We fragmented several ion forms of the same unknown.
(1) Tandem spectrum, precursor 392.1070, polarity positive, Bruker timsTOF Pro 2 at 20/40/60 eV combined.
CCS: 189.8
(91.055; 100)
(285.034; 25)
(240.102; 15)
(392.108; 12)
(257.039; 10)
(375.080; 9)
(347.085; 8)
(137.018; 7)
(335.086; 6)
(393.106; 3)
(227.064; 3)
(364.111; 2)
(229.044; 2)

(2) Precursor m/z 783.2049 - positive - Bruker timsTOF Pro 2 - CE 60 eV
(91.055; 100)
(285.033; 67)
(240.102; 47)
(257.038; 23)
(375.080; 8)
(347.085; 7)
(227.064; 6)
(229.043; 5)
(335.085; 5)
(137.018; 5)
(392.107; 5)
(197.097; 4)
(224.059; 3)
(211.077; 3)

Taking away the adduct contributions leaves 391.0997 from 392.1070 as [M+H]+, 391.0988 from 783.2049 as [2M+H]+.
Deduce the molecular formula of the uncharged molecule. C21H17N3O3S. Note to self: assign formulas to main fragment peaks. from the [2M+H]+ precursor, 285.033 C14H9N2O3S+, 240.102 C15H14NO2+, 229.043 C12H9N2OS+, 137.018 C6H5N2S+, 91.055 C7H7+. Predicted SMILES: s1ccc(-c2noc(COc3cccc(C(=O)NCc4ccccc4)c3)n2)c1. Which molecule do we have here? N-benzyl-3-{[3-(thiophen-3-yl)-1,2,4-oxadiazol-5-yl]methoxy}benzamide.
